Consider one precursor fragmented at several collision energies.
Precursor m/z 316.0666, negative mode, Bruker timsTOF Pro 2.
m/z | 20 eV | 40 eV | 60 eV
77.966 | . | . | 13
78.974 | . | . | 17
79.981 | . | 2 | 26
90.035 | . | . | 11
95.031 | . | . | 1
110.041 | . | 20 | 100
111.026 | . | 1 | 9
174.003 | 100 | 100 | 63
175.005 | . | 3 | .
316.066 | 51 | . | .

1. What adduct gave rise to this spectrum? [M-H]-
2. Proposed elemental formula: C13H16FNO5S
3. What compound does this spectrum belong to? 4-[(4-fluorobenzenesulfonamido)methyl]oxane-4-carboxylic acid
4. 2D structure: O=C(O)C1(CNS(=O)(=O)c2ccc(F)cc2)CCOCC1
